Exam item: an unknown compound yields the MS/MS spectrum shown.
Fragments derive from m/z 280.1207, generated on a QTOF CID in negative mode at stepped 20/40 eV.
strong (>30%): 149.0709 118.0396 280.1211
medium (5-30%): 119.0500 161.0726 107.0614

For [M-H]- the neutral molecule weighs 280.1207 + 1.0073 = 281.1280.
18 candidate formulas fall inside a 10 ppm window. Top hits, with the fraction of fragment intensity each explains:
C15H15N5O +1.1 ppm, 100%
C12H16FN5O2 -2.9 ppm, 100%
C13H20N3O2P -4.8 ppm, 100%
Coverage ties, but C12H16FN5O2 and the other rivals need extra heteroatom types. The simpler C15H15N5O is right (+1.1 ppm; RDBE 11).
Main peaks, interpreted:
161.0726 C9H9N2O-, loss of C6H5N3
149.0709 C8H9N2O-, loss of C7H5N3
118.0396 C6H4N3-, loss of C9H10N2O
107.0614 C6H7N2-, loss of C9H7N3O
Parts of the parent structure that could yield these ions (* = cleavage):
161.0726 *CCC(=O)NCc1ccccn1
149.0709 *CC(=O)NCc1ccccn1
118.0396 *Nc1ncccc1C#N
107.0614 *NCc1ccccn1
Record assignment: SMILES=N#Cc1cccnc1NCCC(=O)NCc1ccccn1; formula=C15H15N5O
